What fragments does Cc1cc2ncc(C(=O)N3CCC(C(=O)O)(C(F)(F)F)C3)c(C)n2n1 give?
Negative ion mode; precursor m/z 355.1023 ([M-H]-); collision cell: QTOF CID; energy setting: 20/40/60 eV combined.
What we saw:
strong (>30%): 251.0937 291.1064
medium (5-30%): 146.0727 199.0623 223.0980 236.0701 271.0996 311.1119
Ion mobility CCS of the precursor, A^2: 179.2
